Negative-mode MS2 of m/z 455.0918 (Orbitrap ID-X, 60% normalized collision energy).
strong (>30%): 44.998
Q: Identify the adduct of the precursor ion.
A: [M+HCOO]-
Q: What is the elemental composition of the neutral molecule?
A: C21H18N2O5S
Q: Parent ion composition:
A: C22H19N2O7S-
Q: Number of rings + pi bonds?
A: 14
Q: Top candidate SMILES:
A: COc1cccc(-c2nnc(SCCOc3ccc4c(C)cc(=O)oc4c3)o2)c1
